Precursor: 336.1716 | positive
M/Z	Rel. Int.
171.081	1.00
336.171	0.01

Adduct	[M+H]+
Formula	C20H21N3O2
Fragments	171.081 C12H11O+
Smiles	COc1cc(CNC(=O)c2cc3n(n2)CCCC3)cc2ccccc12
Instrument	Bruker timsTOF Pro 2
Collision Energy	20 eV
Ccs	186.6
